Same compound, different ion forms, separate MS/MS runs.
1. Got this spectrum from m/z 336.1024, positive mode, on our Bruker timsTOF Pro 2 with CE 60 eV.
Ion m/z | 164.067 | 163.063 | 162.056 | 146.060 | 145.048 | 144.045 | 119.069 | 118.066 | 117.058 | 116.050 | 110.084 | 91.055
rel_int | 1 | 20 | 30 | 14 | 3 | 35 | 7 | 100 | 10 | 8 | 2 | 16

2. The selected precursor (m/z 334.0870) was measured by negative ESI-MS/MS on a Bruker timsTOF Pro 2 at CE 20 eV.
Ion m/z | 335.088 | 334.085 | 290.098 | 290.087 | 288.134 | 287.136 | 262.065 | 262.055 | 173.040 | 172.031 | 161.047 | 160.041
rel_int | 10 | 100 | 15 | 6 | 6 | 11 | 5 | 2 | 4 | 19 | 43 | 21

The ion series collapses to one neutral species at 335.0951 from 336.1024 as [M+H]+, 335.0943 from 334.0870 as [M-H]-.
1. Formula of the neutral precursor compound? C15H17N3O4S
2. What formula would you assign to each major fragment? from the [M+H]+ precursor, 163.063 C9H9NO2+, 162.056 C9H8NO2+, 144.045 C9H6NO+, 118.066 C8H8N+, 91.055 C7H7+
3. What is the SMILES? CCn1cc(S(=O)(=O)N2CCc3cc(C(=O)O)ccc32)nc1C
